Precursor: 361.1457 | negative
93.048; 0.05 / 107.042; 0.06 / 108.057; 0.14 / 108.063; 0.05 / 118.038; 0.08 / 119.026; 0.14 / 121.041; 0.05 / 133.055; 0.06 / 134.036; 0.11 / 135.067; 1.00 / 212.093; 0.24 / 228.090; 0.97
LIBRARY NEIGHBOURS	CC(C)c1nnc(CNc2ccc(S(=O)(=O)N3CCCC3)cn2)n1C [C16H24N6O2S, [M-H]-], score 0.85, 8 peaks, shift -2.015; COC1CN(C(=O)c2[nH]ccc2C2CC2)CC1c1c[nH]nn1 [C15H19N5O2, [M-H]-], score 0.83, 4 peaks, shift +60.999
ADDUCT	[M-H]-
CANDIDATE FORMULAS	C10H21F3N6O5 (+1.2 ppm), C16H22N6O2S (+1.3 ppm), C21H19FN4O (-3.6 ppm), C11H22F4N6OS (+4.9 ppm); 86 CHNOPSFCl formulas within 10 ppm
FORMULA	C16H22N6O2S
SMILES	Cn1c(CNc2ccc(S(=O)(=O)N3CCCC3)cn2)nnc1C1CC1
INSTRUMENT	Bruker timsTOF Pro 2
COLLISION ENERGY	60 eV
CCS	194.0
